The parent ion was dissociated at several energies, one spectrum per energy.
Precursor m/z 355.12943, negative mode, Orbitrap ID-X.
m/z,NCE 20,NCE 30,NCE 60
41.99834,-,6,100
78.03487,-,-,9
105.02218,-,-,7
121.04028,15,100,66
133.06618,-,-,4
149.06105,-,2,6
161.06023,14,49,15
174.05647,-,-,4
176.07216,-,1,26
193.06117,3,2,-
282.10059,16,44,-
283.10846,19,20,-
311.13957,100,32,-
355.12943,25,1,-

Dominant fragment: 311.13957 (C18H19N2O3-) at low energy, 41.99834 (CNO-) at high energy.
adduct	[M-H]-
fragments	311.13957 C18H19N2O3-; 283.10846 C16H15N2O3-; 282.10059 C16H14N2O3-; 176.07216 C10H10NO2-; 161.06023 C10H9O2-; 121.04028 C6H5N2O-; 41.99834 CNO-
formula	C19H20N2O5
smiles	CCOc1cc2c(cc1CNC(=O)c1cccc(C(=O)O)n1)OC(C)C2
